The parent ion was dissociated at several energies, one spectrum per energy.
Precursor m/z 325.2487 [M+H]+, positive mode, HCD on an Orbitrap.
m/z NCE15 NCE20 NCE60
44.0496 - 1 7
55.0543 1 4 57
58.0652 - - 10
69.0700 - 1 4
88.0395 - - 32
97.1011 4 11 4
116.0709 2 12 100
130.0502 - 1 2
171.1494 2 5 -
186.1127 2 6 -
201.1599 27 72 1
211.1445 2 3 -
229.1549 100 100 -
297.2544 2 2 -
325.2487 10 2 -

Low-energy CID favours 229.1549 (C11H21N2O3+), whereas high-energy CID favours 116.0709 (C5H10NO2+).
1. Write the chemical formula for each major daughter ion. 229.1549 C11H21N2O3+, 201.1599 C10H21N2O2+, 116.0709 C5H10NO2+, 97.1011 C7H13+, 88.0395 C3H6NO2+, 58.0652 C3H8N+, 55.0543 C4H7+
2. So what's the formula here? C18H32N2O3
3. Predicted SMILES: CC(C)CC1C(=O)NCCCN1C(=O)COC1CCC(C)CC1
